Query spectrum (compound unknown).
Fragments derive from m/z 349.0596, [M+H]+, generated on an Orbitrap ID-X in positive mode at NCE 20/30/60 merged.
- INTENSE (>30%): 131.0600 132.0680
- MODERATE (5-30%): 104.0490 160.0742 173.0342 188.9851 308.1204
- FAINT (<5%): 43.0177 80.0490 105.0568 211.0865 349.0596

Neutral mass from [M+H]+: 349.0596 - 1.0073 = 348.0523 Da.
With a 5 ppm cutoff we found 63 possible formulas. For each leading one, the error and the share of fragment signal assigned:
C12H14FN2O7P +0.2 ppm, 93%
C16H9N6O2P -0.4 ppm, 93%
C12H14F2N4O2S2 -0.9 ppm, 95%
C17H9ClN6O -0.9 ppm, 93%
C14H12N4O5S -1.5 ppm, 95%
Rather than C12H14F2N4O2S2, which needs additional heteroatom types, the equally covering C14H12N4O5S is selected (-1.5 ppm, RDBE 11).
Annotated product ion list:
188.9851 C6H5O5S+, loss of C8H8N4
160.0742 C8H8N4+, loss of C6H5O5S
Fragmentation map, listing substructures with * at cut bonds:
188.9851 *S(=O)(=O)c1cc(C(=O)O)oc1C
160.0742 *Nc1ccccc1-n1ccnn1
Candidate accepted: Cc1oc(C(=O)O)cc1S(=O)(=O)Nc1ccccc1-n1ccnn1, C14H12N4O5S.
